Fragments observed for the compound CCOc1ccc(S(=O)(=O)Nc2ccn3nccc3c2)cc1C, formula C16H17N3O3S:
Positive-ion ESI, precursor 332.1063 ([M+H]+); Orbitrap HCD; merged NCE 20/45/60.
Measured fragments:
- DOMINANT (above 30% of base peak): 133.063; 332.106
- INTERMEDIATE (5-30%): 105.044; 106.052; 132.055
- MINOR (below 5%): 79.041; 196.017
